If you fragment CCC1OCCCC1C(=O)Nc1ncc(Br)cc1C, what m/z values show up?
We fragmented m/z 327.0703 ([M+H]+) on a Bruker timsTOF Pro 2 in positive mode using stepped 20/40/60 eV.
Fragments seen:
[71.0496,5] [90.0343,9] [91.0420,12]
[95.0858,9] [108.0687,4] [113.0966,11]
[141.0912,6] [142.9490,4] [169.9601,49]
[186.9869,49] [187.9711,2] [212.9663,100]
[227.0181,3] [251.0187,4] [269.0291,3]
[281.0284,2] [309.0604,12] [327.0708,72]
